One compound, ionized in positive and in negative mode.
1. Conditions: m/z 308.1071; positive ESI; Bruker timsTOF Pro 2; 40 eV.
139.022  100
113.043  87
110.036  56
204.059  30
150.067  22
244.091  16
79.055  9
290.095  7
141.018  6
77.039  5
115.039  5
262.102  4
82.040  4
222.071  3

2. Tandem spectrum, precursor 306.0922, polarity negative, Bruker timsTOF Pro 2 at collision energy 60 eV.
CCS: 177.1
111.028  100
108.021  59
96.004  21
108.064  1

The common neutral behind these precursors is 307.0998 from 308.1071 as [M+H]+, 307.0995 from 306.0922 as [M-H]-.
{"formula": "C14H17N3O3S", "fragments": "from the [M+H]+ precursor, 204.059 C10H10N3S+, 150.067 C7H8N3O+, 139.022 C7H7OS+, 113.043 C6H9S+, 110.036 C4H4N3O+", "smiles": "Cc1cc(C(=O)Nc2ccn(C(C)(C)C(=O)O)n2)sc1C"}
